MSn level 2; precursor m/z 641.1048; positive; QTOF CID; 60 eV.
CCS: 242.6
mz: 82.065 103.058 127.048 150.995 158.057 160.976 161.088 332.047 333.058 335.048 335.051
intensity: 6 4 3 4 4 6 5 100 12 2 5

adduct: [2M+Na]+
formula: C16H11N3O2S
fragments: 150.995 C6H3N2OS+
smiles: c1csc2c(=O)n(Cc3ncc(-c4ccccc4)o3)cnc12
name: 3-[(5-phenyl-1,3-oxazol-2-yl)methyl]-3H,4H-thieno[3,2-d]pyrimidin-4-one
